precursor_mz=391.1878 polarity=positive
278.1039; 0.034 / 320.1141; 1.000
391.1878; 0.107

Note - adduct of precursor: [M+H]+. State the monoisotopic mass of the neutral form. 390.1804. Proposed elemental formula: C21H22N6O2. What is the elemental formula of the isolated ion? C21H23N6O2+. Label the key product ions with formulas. 320.1141 C17H14N5O2+, 278.1039 C15H12N5O+. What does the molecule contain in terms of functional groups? amide, methoxy, benzene ring, pyrrolidine, pyrazole. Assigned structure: COc1ccc(-c2cc3c4nnc(CCC(=O)N5CCCC5)n4ccn3n2)cc1. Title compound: 3-[9-(4-METHOXYPHENYL)PYRAZOLO[1,5-A][1,2,4]TRIAZOLO[3,4-C]PYRAZIN-3-YL]-1-(1-PYRROLIDINYL)-1-PROPANONE. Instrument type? Orbitrap ID-X. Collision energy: NCE 30%.
